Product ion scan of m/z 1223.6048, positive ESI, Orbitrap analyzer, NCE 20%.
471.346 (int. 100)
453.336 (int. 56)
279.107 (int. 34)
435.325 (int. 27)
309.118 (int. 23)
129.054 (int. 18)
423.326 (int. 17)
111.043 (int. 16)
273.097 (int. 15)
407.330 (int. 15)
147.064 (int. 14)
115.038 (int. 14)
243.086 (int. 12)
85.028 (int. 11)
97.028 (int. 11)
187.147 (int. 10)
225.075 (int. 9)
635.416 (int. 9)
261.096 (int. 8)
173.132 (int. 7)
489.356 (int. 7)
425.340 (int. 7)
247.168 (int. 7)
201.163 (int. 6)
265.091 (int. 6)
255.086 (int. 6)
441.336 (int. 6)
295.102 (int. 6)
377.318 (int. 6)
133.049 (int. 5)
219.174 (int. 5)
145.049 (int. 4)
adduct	[M+H]+
formula	C58H94O27
fragments	309.118 C12H21O9+; 279.107 C11H19O8+; 129.054 C6H9O3+
np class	Terpenoids; Triterpenoids
smiles	CC1OC(OC2C(OC(=O)C34CCC(C)(C)CC3C3=CCC5C6(C)CC(O)C(OC7OC(CO)C(O)C(O)C7O)C(C)(CO)C6CCC5(C)C3(C)CC4)OC(CO)C(O)C2O)C(O)C(OC2OCC(O)(CO)C2O)C1OC1OCC(O)C(O)C1O
name	Polygalasaponin V
main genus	Polygala
